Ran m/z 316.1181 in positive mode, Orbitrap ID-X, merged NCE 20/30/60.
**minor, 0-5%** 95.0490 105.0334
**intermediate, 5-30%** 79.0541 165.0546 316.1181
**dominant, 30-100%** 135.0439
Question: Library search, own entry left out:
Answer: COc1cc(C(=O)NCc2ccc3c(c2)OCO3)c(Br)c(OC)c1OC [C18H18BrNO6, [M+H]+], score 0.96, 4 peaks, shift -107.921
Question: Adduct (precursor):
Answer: [M+H]+
Question: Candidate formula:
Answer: C17H17NO5
Question: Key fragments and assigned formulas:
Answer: 165.0546 C9H9O3+; 135.0439 C8H7O2+; 95.0490 C6H7O+; 79.0541 C6H7+
Question: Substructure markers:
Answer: 135.0439 = methylenedioxybenzyl or methoxybenzoyl, 105.0334 = benzoyl
Question: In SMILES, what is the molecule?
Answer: c1(OC)cccc(OC)c1C(=O)NCc1ccc2c(c1)OCO2
